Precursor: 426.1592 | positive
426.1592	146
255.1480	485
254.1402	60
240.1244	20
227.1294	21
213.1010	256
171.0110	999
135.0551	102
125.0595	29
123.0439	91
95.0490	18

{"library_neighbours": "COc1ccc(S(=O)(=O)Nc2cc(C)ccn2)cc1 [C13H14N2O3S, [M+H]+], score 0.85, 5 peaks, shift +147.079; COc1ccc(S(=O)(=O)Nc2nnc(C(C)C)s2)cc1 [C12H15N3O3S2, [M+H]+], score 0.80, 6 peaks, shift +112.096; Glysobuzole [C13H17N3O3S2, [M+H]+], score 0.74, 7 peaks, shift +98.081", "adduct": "[M+H]+", "formula": "C21H23N5O3S", "precursor_ion": "C21H24N5O3S+", "fragments": "254.1402 C14H16N5+, 171.0110 C7H7O3S+", "smiles": "COc1ccc(S(=O)(=O)N(C)c2nc3ccccc3n3c(CC(C)C)nnc23)cc1", "instrument": "Orbitrap ID-X", "collision_energy": "NCE 30"}
